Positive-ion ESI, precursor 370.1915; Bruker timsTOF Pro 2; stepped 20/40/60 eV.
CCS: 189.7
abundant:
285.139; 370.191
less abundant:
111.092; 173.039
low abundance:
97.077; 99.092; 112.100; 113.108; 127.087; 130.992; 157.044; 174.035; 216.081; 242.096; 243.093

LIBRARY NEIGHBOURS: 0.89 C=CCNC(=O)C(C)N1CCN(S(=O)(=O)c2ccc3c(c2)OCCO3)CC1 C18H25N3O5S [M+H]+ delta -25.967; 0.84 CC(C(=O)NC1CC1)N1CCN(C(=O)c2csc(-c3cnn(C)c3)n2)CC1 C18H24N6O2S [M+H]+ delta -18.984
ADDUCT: [M+H]+
FORMULA: C16H27N5O3S
NAME: N-cyclopropyl-2-(4-{[1-(propan-2-yl)-1H-imidazol-4-yl]sulfonyl}piperazin-1-yl)propanamide
SMILES: CC(C(=O)NC1CC1)N1CCN(S(=O)(=O)c2cn(C(C)C)cn2)CC1
